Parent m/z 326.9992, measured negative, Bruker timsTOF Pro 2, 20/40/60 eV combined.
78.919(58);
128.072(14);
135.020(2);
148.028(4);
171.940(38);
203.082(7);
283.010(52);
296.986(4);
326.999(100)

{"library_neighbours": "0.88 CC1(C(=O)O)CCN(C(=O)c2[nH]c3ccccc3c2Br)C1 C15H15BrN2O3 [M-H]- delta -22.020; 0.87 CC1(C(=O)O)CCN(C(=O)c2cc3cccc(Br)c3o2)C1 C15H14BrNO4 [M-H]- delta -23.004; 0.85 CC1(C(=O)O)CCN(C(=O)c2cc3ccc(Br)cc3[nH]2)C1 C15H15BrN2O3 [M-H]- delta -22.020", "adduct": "[M-H]-", "formula": "C12H13BrN2O4", "precursor_ion": "C12H12BrN2O4-", "fragments": "296.986 C11H10BrN2O3-; 283.010 C11H12BrN2O2-; 203.082 C11H11N2O2-; 171.940 C5H3BrNO-; 148.028 C7H4N2O2-; 128.072 C6H10NO2-; 78.919 Br-", "diagnostic_ions": "78.919 = bromide", "rdbe": "7", "smiles": "CC1(C(=O)O)CCN(C(=O)c2c[nH]c(=O)c(Br)c2)C1", "name": "1-(5-bromo-6-oxo-1,6-dihydropyridine-3-carbonyl)-3-methylpyrrolidine-3-carboxylic acid"}
